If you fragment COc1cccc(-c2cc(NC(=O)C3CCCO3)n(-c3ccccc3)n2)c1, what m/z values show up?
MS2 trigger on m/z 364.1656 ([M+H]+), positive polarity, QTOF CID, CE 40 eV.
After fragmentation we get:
strong (>30%): 266.130 [C16H16N3O+]
medium (5-30%): 251.106 292.109 [C17H14N3O2+] 336.171 [C20H22N3O2+]
weak (<5%): 106.066 133.077 223.111 225.104 [C14H13N2O+] 364.167 [C21H22N3O3+]
